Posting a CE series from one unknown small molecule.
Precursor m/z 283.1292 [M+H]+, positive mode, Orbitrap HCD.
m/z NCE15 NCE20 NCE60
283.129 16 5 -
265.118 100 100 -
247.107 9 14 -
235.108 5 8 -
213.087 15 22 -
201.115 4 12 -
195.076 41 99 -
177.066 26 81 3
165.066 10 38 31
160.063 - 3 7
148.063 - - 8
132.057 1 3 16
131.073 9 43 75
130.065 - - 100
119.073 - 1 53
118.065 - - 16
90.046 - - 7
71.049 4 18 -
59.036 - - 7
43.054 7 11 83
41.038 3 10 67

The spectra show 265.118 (C13H17N2O4+) as the strongest signal at low energy, with 130.065 (C9H8N+) taking its place at high energy.
- Which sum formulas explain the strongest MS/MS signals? 265.118 C13H17N2O4+, 247.107 C13H15N2O3+, 213.087 C9H13N2O4+, 201.115 C13H15NO+, 195.076 C9H11N2O3+, 177.066 C9H9N2O2+, 165.066 C8H9N2O2+, 132.057 C9H8O+
- What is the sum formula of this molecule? C13H18N2O5
- Assigned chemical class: Benzenoids > Benzene and substituted derivatives
- Title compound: Corynecin III
- Canonical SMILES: N(C(=O)C(C)C)C(CO)C(O)c1ccc([N+](=O)[O-])cc1
